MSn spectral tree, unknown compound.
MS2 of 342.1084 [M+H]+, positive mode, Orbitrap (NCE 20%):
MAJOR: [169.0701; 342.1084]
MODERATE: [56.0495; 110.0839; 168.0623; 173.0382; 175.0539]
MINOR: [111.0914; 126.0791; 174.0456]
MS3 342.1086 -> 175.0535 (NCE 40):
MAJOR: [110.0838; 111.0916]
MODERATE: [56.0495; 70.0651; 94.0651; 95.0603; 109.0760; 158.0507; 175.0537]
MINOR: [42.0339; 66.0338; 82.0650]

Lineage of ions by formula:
C15H18F2N3O2S+ -(C9H7F2N)-> C6H11N2O2S+
FORMULA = C15H17F2N3O2S
SMILES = Cc1nn(C)c(C)c1S(=O)(=O)N1CCCc2cc(F)c(F)cc21
